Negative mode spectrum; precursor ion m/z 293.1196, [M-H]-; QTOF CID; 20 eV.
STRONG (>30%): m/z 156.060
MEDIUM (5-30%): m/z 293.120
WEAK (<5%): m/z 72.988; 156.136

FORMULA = C12H18N6OS
FRAGMENTS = 156.060 C6H10N3S-
RDBE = 7
GROUPS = urea, pyrazole
SMILES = CCn1cc(NC(=O)Nc2nnc(C(C)(C)C)s2)cn1
